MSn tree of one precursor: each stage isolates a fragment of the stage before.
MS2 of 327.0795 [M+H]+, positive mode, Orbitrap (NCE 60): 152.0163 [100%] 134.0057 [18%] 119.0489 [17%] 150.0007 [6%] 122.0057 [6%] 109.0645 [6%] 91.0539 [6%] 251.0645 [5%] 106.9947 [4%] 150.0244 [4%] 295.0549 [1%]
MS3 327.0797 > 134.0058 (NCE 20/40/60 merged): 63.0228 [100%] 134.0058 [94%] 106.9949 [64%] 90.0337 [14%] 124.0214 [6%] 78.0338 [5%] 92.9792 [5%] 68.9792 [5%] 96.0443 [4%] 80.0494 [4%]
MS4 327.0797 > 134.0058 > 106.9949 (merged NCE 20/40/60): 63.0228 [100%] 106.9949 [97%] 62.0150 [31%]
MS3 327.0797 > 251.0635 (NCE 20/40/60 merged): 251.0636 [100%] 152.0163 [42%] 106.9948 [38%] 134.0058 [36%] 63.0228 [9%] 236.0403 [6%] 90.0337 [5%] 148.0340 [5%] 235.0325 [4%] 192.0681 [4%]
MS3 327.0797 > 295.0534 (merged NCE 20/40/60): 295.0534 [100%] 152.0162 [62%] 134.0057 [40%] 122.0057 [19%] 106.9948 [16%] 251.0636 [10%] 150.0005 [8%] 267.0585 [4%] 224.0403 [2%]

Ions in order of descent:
C17H15N2O3S+ -(C10H11NO3)-> C7H4NS+ -(CHN)-> C6H3S+
C17H15N2O3S+ -(C2H4O3)-> C15H11N2S+
C17H15N2O3S+ -(CH4O)-> C16H11N2O2S+
Molecular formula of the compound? C17H14N2O3S
Give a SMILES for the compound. COC(=O)c1sc2ncccc2c1NC(=O)c1cccc(C)c1
Identify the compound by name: METHYL 3-(3-METHYLBENZAMIDO)THIENO[2,3-B]PYRIDINE-2-CARBOXYLATE
